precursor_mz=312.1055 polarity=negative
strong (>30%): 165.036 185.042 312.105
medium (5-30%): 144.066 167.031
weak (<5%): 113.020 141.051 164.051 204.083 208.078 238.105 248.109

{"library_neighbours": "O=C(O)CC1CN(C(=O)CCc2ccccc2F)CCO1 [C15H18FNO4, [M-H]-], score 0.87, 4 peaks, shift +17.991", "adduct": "[M-H]-", "neutral_mass": "313.1126", "formula": "C15H17F2NO4", "smiles": "O=C(O)CC1CN(C(=O)CCc2cc(F)ccc2F)CCO1", "instrument": "Bruker timsTOF Pro 2", "collision_energy": "20 eV", "ccs": "170.6"}
